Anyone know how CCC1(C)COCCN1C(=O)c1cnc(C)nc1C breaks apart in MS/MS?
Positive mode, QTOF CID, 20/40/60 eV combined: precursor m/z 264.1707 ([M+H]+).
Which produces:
High [> 30 %]: 94.0292, 135.0557, 264.1710
Mid [5–30 %]: 80.0500, 96.0449, 107.0609, 122.0843, 130.1231, 137.0714, 178.0979
Low [≤ 5 %]: 66.0344, 109.0761, 135.0920, 150.1028, 196.1084
CCS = 165.2
